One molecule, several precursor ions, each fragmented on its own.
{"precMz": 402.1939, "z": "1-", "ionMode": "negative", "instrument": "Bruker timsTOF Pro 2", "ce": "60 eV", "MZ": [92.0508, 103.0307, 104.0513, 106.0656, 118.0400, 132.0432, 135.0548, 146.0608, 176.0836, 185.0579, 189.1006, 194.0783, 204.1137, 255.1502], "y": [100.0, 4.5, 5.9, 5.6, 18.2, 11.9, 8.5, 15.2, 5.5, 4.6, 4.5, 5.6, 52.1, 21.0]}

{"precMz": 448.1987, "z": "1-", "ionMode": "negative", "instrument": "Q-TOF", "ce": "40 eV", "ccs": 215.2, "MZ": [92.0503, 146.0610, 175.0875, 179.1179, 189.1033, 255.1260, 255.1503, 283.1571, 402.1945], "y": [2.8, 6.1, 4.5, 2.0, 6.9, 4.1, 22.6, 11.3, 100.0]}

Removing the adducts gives 403.2012 from 402.1939 as [M-H]-, 403.2005 from 448.1987 as [M+HCOO]-.
Composition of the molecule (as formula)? C23H25N5O2
Fragment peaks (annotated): from the [M-H]- precursor, 255.1502 C16H19N2O-; 204.1137 C11H14N3O-; 146.0608 C9H8NO-; 118.0400 C6H4N3-; 92.0508 C6H6N-
Top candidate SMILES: O=C(CCN1CC2CCCC2(c2nc(-c3cccnc3)no2)C1)Nc1ccccc1
